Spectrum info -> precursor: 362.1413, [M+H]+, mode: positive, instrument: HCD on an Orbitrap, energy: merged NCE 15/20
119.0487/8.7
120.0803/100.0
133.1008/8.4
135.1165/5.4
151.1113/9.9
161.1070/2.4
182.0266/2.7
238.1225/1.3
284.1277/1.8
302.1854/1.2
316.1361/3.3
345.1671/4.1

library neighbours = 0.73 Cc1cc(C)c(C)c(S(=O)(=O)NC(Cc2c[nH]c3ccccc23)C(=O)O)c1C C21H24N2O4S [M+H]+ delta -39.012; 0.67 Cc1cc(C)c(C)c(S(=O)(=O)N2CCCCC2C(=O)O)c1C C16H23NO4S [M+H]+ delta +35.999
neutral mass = 361.1348
candidate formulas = C11H27N3O6S2 (-0.3 ppm), C13H24N5O3PS (+0.8 ppm), C19H23NO4S (-2.1 ppm); 42 CHNOPSFCl formulas within 5 ppm
formula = C19H23NO4S
fragments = 316.1361 C18H22NO2S+, 135.1165 C10H15+, 133.1008 C10H13+, 120.0803 C8H10N+, 119.0487 C8H7O+
diagnostic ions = 120.0803 = phenylalanine immonium
smiles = Cc1cc(C)c(C)c(S(=O)(=O)NC(Cc2ccccc2)C(=O)O)c1C
